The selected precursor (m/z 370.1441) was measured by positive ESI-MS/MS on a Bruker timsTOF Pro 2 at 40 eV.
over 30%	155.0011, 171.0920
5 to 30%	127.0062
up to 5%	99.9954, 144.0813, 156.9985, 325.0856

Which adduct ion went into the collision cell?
[M+H]+
Molecular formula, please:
C19H20ClN5O
Give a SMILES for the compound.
CC(Nc1ncc(C(=O)N(C)C)cc1Cl)c1cccc(-n2ccnc2)c1
Chemical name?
5-chloro-6-({1-[3-(1H-imidazol-1-yl)phenyl]ethyl}amino)-N,N-dimethylpyridine-3-carboxamide
